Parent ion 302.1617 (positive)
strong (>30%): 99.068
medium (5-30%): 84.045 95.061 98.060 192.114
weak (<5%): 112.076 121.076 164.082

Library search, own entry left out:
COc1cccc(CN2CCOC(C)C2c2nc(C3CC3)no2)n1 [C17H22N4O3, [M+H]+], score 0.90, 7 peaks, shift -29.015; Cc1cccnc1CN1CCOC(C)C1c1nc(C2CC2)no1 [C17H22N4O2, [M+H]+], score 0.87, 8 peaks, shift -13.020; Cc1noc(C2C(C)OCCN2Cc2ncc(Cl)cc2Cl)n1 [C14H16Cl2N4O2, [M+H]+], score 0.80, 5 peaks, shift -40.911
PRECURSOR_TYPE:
[M+H]+
Suggest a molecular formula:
C15H19N5O2
Q: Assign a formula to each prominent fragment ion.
192.114 C10H14N3O+, 98.060 C5H8NO+, 95.061 C5H7N2+, 84.045 C4H6NO+
functional_groups:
tertiary amine, morpholine, pyrimidine
Annotation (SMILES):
CC1OCCN(Cc2ncccn2)C1c1nc(C2CC2)no1
Instrument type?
Bruker timsTOF Pro 2
Which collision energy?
40 eV
CCS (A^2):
166.7
